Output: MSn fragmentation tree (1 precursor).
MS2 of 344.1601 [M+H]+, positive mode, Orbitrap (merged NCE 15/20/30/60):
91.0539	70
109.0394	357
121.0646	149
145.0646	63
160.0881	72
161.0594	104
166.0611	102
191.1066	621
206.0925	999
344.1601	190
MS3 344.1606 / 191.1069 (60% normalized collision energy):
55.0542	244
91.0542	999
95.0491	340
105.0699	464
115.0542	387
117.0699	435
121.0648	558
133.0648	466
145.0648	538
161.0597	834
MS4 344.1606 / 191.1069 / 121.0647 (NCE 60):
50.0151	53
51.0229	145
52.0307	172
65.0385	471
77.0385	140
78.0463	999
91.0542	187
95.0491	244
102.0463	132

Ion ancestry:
C18H22N3O4+, minus C6H7N3O2 gives C12H15O2+, minus C4H6O gives C8H9O+
1. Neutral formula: C18H21N3O4
2. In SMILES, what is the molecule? COc1ccc(OC)c(C2CCCN2C(=O)c2ccnc(OC)n2)c1
